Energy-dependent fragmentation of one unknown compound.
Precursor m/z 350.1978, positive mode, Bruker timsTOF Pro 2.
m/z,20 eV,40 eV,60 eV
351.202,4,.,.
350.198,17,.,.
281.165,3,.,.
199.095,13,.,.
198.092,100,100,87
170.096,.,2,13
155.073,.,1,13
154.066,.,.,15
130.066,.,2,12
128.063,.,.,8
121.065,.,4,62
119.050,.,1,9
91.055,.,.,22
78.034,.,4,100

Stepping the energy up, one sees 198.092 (C13H12NO+) lose its lead to 78.034 (C5H4N+).
Adduct:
[M+H]+
Elemental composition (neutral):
C20H23N5O
Q: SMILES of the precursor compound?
Cc1cc(CN2CCC(n3cncn3)CC2)ccc1Oc1cccnc1
